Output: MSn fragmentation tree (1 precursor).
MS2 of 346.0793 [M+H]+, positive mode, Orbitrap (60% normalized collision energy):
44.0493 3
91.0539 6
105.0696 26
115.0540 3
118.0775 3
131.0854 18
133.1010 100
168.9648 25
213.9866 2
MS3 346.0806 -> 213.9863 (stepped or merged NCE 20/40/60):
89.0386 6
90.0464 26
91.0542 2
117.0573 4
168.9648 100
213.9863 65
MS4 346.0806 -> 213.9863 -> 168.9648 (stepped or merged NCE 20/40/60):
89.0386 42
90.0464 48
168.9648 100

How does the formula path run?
C18H21BrNO+ -(C10H12)-> C8H9BrNO+ -(CH3NO)-> C7H6Br+
Suggest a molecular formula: C18H20BrNO
Which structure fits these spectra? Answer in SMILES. Cc1ccc(C)c(C(C)NC(=O)Cc2ccc(Br)cc2)c1
Any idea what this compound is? 2-(4-bromophenyl)-N-[1-(2,5-dimethylphenyl)ethyl]acetamide
